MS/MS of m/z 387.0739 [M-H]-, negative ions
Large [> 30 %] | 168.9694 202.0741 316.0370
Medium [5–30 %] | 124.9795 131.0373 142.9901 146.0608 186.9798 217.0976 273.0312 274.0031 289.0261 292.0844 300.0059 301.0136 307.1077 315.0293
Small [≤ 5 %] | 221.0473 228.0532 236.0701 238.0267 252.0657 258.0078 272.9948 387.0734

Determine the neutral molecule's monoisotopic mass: 388.0826. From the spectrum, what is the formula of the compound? C19H17ClN2O5. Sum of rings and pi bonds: 12. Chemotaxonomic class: Benzenediols. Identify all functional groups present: amide; phenol; methoxy; benzene ring; aryl chloride. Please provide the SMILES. c1c(O)c(Cl)cc(-c2onc(C(=O)NCC)c2-c2ccc(OC)cc2)c1O. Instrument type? Orbitrap ID-X. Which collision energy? NCE 30%.
